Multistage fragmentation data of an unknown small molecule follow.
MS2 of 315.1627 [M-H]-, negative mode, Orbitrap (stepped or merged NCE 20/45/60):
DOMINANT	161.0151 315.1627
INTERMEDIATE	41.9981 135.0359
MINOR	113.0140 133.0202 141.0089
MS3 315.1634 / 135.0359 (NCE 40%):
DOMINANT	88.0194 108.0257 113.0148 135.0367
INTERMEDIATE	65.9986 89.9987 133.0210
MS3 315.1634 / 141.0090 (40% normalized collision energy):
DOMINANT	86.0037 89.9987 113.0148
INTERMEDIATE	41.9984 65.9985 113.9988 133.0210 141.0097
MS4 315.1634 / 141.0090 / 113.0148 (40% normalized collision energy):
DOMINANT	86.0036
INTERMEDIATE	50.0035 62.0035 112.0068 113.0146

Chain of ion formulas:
C17H20FN4O-, minus C10H16N2O gives C7H4FN2-
C17H20FN4O-, minus C9H19FN2 gives C8HN2O-, minus CO gives C7HN2-
FORMULA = C17H21FN4O
SMILES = N#Cc1cc(NC(=O)N2CCC(CN3CCCC3)C2)ccc1F
